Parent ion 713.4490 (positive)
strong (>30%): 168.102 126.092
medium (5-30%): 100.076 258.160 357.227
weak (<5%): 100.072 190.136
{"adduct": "[2M+H]+", "formula": "C20H28N4O2", "fragments": "168.102 C9H14NO2+, 126.092 C7H12NO+, 100.076 C5H10NO+", "smiles": "CC(CC(=O)Nc1ccc2[nH]c(C(C)(C)C)nc2c1)N1CCCCC1=O", "instrument": "Bruker timsTOF Pro 2", "collision_energy": "60 eV", "ccs": "263.8"}
